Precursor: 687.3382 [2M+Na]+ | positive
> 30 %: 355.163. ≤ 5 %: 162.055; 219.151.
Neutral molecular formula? C18H24N2O4. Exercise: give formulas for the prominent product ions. 355.163 C18H24N2NaO4+. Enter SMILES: CCC1CCCCN1C(=O)COC(=O)c1ccc(NC(C)=O)cc1. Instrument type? Bruker timsTOF Pro 2. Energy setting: 60 eV. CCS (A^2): 261.3.
